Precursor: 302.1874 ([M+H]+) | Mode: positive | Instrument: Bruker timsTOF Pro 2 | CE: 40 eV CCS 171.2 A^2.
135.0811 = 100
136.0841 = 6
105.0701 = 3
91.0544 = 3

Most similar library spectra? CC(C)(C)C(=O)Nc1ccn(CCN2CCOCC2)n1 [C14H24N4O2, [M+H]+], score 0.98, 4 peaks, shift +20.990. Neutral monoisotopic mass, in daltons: 301.1790. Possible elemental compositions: C17H23N3O2 (+3.6 ppm), C14H27ClF3N (+5.7 ppm), C14H27N3O2S (-7.6 ppm), C22H23N (-9.7 ppm); 17 CHNOPSFCl formulas within 10 ppm. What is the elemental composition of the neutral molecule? C17H23N3O2. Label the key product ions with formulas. 135.0811 C9H11O+. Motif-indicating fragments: 91.0544 = benzyl/tropylium. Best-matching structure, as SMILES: C1CN(Cc2ccc(OC)cc2C)CCC1c1nc(C)no1.
